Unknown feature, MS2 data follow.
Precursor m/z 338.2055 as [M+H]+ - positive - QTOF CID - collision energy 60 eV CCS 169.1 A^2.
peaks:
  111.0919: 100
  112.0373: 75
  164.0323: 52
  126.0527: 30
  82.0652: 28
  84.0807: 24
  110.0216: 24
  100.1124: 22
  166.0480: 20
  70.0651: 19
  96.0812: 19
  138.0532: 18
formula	C15H26F3N3O2
smiles	CC(C)(O)CN1CCCN(C2CCN(CC(F)(F)F)C2=O)CC1
